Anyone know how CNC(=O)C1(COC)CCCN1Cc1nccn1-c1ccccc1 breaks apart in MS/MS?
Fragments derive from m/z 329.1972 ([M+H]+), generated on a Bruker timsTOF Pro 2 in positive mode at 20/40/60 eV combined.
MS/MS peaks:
329.198 28 C18H25N4O2+
270.161 29 C16H20N3O+
185.129 8 C9H17N2O2+
157.077 100 C10H9N2+
156.069 12 C10H8N2+
153.103 4 C8H13N2O+
130.065 14
117.057 2
116.050 3
114.092 40 C6H12NO+
104.052 3
103.055 7
82.065 7 C5H8N+
77.039 2 C6H5+
Ion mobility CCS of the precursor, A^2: 178.9
